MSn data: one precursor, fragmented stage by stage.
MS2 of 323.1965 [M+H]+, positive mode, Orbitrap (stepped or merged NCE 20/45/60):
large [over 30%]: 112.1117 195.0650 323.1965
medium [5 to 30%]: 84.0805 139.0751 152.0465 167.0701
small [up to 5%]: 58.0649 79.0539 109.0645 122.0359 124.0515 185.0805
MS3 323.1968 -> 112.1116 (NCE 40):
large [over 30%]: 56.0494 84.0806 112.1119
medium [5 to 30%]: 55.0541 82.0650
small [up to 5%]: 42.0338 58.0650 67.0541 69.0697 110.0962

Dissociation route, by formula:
C17H27N2O4+ -(C10H13NO4)-> C7H14N+
Formula: C17H26N2O4
Smiles: CCN1CCCC1CNC(=O)c1cc(OC)c(OC)c(OC)c1
